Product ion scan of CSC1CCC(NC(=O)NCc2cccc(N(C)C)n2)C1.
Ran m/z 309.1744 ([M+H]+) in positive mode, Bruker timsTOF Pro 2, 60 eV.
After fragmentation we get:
strong (>30%): 94.0653 106.0654 135.0920
medium (5-30%): 67.0544 77.0387 79.0543 92.0497 120.0684
CCS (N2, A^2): 177.3
